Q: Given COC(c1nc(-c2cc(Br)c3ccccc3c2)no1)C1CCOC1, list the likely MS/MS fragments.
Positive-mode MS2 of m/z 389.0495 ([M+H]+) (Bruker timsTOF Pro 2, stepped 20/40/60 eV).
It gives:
masses = np.array([83.0497, 85.0655, 115.0760, 126.0473, 204.9652, 230.9682, 232.9709, 258.9869, 389.0493])
heights = np.array([0.31, 0.36, 0.19, 0.14, 0.25, 0.04, 0.03, 1.00, 0.06])
ion = ["C5H7O+", "C5H9O+", "C6H11O2+", "C10H6+", "C10H6Br+", "", "", "C12H8BrN2+", "C18H18BrN2O3+"]
CCS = 181.2
